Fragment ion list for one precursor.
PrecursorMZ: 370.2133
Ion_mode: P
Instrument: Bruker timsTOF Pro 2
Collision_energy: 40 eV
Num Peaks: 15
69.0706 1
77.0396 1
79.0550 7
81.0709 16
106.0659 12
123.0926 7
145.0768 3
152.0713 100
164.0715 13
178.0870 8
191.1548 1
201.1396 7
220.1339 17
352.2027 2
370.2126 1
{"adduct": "[M+H]+", "neutral_mass": "369.2052", "precursor_ion": "C21H28N3O3+", "fragments": "220.1339 C13H18NO2+, 164.0715 C9H10NO2+, 152.0713 C8H10NO2+, 106.0659 C7H8N+, 81.0709 C6H9+", "formula": "C21H27N3O3", "rdbe": "10", "groups": "amide, imide, pyridine", "smiles": "c1ccc(C)c(CNC(=O)C(CC(C)C)N2C(=O)C3CC=CCC3C2=O)n1"}
